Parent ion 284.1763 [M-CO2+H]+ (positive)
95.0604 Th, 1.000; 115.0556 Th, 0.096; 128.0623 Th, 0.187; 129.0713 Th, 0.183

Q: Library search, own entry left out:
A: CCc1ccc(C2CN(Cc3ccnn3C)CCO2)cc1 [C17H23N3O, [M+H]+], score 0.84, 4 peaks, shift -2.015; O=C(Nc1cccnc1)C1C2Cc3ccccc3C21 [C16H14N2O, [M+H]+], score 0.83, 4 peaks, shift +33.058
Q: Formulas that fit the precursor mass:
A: C9H23FN7O3P (+1.4 ppm), C18H21N3O3 (+1.7 ppm), C14H17N9O (+9.9 ppm); 36 CHNOPSFCl formulas within 10 ppm
Q: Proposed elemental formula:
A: C18H21N3O3
Q: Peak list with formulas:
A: 129.0713 C10H9+; 128.0623 C10H8+; 115.0556 C9H7+; 95.0604 C5H7N2+
Q: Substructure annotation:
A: carboxylic acid, amide, benzene ring, pyrazole
Q: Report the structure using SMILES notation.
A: Cn1nccc1C(NC(=O)CC1CCc2ccccc2C1)C(=O)O
Q: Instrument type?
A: Bruker timsTOF Pro 2
Q: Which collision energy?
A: 60 eV
